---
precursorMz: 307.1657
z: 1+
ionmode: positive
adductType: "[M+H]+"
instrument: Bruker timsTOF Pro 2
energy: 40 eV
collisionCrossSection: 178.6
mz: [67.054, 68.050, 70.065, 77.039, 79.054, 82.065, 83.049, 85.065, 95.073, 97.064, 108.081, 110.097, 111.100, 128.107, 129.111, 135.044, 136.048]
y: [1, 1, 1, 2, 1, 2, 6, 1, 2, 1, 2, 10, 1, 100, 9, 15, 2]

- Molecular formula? C16H22N2O4
- Please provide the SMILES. O=C(CN1CCC(CO)CC1)NCc1cccc2c1OCO2
- Record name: N-[(1,3-dioxaindan-4-yl)methyl]-2-[4-(hydroxymethyl)piperidin-1-yl]acetamide
